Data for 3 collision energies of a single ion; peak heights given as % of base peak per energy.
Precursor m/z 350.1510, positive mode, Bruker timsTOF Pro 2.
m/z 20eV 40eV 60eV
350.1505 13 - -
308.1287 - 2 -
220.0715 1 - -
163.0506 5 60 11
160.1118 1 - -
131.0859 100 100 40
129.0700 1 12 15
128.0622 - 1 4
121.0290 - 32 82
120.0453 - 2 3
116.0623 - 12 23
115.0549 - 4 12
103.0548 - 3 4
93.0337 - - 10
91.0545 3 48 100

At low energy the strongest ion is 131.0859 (C10H11+), but at high energy 91.0545 (C7H7+) outgrows it.
Ion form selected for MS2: [M+H]+
Top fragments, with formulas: 163.0506 C8H7N2O2+; 131.0859 C10H11+; 129.0700 C10H9+; 116.0623 C9H8+; 115.0549 C9H7+; 93.0337 C6H5O+; 91.0545 C7H7+
Identify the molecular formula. C20H19N3O3
Structure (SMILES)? O=C(COc1ccc(-c2nnco2)cc1)NC(c1ccccc1)C1CC1
